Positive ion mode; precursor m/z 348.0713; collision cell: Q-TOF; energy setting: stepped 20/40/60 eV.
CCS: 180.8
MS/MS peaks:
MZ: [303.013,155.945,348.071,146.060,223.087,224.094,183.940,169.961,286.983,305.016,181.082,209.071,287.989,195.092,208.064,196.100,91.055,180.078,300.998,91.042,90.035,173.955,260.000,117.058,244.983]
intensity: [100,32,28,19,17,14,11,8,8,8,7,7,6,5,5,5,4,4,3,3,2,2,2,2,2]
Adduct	[M+H]+
Fragments	303.013 C14H12BrN2O+, 224.094 C14H12N2O+, 223.087 C14H11N2O+, 155.945 C5H3BrN+, 146.060 C9H8NO+
Formula	C16H18BrN3O
Groups	amide, tertiary amine, benzene ring, pyridine, aryl bromide
Smiles	Cc1cc(CN(C)C)cc(NC(=O)c2ncccc2Br)c1
